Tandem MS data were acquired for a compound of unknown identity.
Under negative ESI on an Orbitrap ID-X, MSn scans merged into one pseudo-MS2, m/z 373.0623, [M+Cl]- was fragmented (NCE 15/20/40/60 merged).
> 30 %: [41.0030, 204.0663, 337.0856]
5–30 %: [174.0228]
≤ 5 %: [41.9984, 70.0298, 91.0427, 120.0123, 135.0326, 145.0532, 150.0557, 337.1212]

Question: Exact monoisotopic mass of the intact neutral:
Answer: 338.0936
Question: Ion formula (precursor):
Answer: C15H18ClN2O5S-
Question: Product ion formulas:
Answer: 337.0856 C15H17N2O5S-; 204.0663 C11H10NO3-; 174.0228 C6H8NO3S-; 41.0030 C2HO-
Question: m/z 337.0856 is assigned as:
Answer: C15H17N2O5S-
Question: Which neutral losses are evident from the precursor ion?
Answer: ClH (hydrogen chloride) to 337.0856
Question: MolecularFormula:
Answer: C15H18N2O5S
Question: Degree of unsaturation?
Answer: 8
Question: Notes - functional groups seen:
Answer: ester, amide, methoxy, sulfonamide, benzene ring
Question: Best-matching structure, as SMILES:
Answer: C1C(C(=O)Nc2ccc(C(=O)OC)cc2)CN1S(=O)(=O)C1CC1
